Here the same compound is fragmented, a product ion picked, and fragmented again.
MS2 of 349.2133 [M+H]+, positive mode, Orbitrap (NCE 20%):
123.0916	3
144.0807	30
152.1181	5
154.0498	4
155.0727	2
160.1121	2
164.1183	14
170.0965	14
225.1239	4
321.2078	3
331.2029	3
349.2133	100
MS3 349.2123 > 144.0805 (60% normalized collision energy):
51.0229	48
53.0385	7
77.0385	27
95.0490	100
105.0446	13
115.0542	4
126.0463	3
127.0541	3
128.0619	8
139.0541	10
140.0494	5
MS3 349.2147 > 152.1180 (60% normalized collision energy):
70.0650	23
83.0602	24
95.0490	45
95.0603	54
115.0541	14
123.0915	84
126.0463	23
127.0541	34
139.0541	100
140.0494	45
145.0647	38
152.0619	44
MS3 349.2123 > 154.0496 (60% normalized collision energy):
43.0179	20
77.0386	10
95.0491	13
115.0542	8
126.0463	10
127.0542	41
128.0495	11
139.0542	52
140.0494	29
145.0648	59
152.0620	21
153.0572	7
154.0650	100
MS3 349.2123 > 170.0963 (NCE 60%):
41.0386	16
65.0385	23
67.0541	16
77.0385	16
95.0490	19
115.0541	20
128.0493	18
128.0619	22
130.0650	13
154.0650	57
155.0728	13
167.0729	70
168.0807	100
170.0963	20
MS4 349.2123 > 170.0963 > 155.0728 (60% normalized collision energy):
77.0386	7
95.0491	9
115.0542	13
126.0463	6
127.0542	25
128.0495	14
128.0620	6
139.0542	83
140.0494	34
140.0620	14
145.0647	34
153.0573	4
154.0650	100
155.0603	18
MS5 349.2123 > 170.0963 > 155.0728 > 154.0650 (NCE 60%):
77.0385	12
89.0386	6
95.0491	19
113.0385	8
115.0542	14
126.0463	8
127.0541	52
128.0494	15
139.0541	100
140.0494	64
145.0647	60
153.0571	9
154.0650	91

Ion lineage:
C20H25N6+ -(C12H11N3)-> C8H14N3+
- what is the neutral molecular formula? C20H24N6
- Best-matching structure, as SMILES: c1ccccc1-n1nnc(CN2CCC(c3nccn3C)C2)c1C1CC1
